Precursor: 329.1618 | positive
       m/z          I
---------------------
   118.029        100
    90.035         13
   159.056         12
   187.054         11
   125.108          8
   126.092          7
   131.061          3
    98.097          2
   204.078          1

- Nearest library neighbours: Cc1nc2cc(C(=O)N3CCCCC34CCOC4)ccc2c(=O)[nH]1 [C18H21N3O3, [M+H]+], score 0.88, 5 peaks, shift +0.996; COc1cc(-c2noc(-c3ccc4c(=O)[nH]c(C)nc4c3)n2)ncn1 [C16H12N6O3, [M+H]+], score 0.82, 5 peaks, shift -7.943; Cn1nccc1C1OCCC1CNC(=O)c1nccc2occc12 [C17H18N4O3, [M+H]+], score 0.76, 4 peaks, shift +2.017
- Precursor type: [M+H]+
- Monoisotopic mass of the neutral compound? 328.1535
- Formulas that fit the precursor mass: C14H21FN4O4 (-0.5 ppm), C17H20N4O3 (+3.0 ppm), C13H24F3N2O2P (+5.4 ppm), C14H24N4O3S (-7.3 ppm), C10H17FN10O2 (+7.7 ppm); 42 CHNOPSFCl formulas within 10 ppm
- Which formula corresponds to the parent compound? C17H20N4O3
- Fragment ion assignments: 159.056 C9H7N2O+; 125.108 C7H13N2+; 90.035 C6H4N+
- Single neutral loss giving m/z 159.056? C8H14N2O2
- Anyone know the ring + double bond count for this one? 10
- In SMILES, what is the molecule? Cc1nc2cc(C(=O)NC(C)CN3CCCC3=O)ccc2c(=O)[nH]1
- MS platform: Bruker timsTOF Pro 2
- Energy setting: 60 eV
- CCS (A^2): 182.4
